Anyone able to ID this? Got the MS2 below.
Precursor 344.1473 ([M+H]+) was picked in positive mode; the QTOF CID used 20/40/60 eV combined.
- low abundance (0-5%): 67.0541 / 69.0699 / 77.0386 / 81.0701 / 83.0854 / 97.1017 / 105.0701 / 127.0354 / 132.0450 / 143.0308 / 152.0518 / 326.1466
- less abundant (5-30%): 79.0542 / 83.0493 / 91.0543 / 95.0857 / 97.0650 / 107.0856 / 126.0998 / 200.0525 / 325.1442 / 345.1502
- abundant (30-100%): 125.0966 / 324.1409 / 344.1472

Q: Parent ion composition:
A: C17H21F3NO3+
Q: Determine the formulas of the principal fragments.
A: 324.1409 C17H20F2NO3+; 125.0966 C8H13O+; 107.0856 C8H11+
Q: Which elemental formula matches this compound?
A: C17H20F3NO3
Q: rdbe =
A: 7
Q: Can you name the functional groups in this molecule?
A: amide; benzene ring; trifluoromethyl
Q: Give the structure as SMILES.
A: C12CCOC1C(C)(C)C2NC(=O)COc1ccccc1C(F)(F)F
Q: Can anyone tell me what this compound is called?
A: N-{7,7-dimethyl-2-oxabicyclo[3.2.0]heptan-6-yl}-2-[2-(trifluoromethyl)phenoxy]acetamide
